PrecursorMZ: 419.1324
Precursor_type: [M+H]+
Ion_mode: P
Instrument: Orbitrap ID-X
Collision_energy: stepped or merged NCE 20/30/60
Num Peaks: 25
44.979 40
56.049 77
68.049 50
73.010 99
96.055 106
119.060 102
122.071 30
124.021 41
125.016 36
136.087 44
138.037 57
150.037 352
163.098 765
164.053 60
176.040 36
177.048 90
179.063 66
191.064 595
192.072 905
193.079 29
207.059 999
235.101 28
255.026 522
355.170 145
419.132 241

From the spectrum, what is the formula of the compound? C18H22N6O2S2. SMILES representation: Cc1csc(-c2cc(S(=O)(=O)N3CCN(c4ncccn4)CC3)c(C)n2C)n1. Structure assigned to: 2-(4-{[1,2-dimethyl-5-(4-methyl-1,3-thiazol-2-yl)-1H-pyrrol-3-yl]sulfonyl}piperazin-1-yl)pyrimidine.
